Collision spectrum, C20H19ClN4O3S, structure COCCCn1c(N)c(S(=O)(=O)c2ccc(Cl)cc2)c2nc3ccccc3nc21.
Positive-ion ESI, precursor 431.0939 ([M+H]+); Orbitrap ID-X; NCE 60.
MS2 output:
45.0333 268
184.0741 938
185.0818 194
196.0740 273
197.0819 243
198.0897 715
199.0613 389
223.0976 208
224.1055 999
239.0926 372
241.1083 357
359.0361 235
